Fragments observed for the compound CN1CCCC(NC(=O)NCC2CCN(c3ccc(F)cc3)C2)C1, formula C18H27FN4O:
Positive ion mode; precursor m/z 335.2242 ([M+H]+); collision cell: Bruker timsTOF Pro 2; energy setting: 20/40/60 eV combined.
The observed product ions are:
peak_mz	I(rel) [%]
335.2246	31
221.1091	22
195.1301	14
178.1032	7
176.0878	13
150.0720	2
141.1033	100
124.0568	4
122.0409	2
115.1239	15
98.0971	61
70.0654	10
